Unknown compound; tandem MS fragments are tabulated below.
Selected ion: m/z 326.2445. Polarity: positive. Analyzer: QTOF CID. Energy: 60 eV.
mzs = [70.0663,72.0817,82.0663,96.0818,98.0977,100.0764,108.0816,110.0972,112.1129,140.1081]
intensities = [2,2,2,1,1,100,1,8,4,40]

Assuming [M+H]+, what neutral mass results? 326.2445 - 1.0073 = 325.2372 Da.
Within 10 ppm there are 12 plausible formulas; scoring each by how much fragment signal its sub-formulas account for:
C10H31N9OS 0.0 ppm, 64%
C17H31N3O3 +2.1 ppm, 95%
C11H32N7O2P +5.3 ppm, 64%
C10H28FN9O2 +6.8 ppm, 64%
C12H29F2N7O -9.0 ppm, 64%
The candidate C17H31N3O3 wins on explained fragment intensity; error +2.1 ppm, RDBE 4.
Fragment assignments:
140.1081 C8H14NO+, loss of C9H18N2O2
112.1129 C7H14N+, loss of C10H18N2O3
110.0972 C7H12N+, loss of C10H20N2O3
100.0764 C5H10NO+, loss of C12H22N2O2; methylene-morpholinium
Identified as CC(C(=O)NCC1CCCO1)N1CCC(CN2CCOCC2)C1 (molecular formula C17H31N3O3).
